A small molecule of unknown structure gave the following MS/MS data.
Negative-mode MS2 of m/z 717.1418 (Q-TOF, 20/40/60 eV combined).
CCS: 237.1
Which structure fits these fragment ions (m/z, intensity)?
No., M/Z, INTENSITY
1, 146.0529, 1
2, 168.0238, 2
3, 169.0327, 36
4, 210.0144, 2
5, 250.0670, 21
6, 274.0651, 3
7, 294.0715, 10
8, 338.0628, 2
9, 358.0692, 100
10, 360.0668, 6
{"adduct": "[2M-H]-", "neutral_mass": "359.0751", "precursor_ion": "C28H29F4N6O8S2-", "fragments": "294.0715 C13H13FN3O2S-", "formula": "C14H15F2N3O4S", "rdbe": "8", "groups": "carboxylic acid; sulfonamide; benzene ring; pyrazole", "smiles": "CCc1ccc(S(=O)(=O)Nc2ccn(CC(F)F)n2)cc1C(=O)O"}
